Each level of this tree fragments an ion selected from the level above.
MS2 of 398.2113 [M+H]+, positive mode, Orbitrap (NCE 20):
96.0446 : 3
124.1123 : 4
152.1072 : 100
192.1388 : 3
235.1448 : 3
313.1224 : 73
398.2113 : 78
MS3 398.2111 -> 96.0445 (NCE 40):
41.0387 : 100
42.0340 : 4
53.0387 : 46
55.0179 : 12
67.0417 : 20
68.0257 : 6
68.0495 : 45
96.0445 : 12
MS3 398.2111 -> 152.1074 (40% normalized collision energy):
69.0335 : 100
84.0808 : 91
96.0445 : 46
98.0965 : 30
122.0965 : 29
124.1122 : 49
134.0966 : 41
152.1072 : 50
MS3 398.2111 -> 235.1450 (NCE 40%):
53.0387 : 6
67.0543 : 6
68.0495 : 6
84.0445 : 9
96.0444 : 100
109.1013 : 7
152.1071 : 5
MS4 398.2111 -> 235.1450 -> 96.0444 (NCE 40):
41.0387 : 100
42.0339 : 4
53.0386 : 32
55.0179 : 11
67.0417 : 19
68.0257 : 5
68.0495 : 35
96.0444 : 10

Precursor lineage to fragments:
C19H32N3O4S+ -(C14H26N2O3S)-> C5H6NO+
C19H32N3O4S+ -(C10H18N2O3S)-> C9H14NO+
C19H32N3O4S+ -(C6H13NO2S)-> C13H19N2O2+ -(C8H13NO)-> C5H6NO+
- Identify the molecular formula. C19H31N3O4S
- Structural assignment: S(C)(=O)(=O)N1C(=O)C(C(C)C)C2C1CCN2C(=O)C=CCN1CCCCC1
